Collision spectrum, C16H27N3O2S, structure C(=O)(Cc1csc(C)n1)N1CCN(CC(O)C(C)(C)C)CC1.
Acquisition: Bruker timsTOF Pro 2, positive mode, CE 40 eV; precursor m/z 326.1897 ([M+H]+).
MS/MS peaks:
LARGE, over 30%: [112.0219,99.0918,140.0170,187.1812,113.1077,183.0592]
MEDIUM, 5 to 30%: [209.0743,169.1702,238.1013,70.9951,70.0652,139.0334,252.1163]
